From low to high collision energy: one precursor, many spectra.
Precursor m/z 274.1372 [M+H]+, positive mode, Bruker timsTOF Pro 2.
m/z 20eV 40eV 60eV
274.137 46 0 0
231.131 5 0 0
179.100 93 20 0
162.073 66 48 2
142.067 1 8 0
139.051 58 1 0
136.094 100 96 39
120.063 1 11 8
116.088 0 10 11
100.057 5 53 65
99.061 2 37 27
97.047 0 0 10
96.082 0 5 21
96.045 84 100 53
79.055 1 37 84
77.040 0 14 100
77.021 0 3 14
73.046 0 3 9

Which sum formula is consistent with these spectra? C12H17F2N3O2
What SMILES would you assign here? Cc1ocnc1CNC(=O)N1CCC(C(F)F)CC1
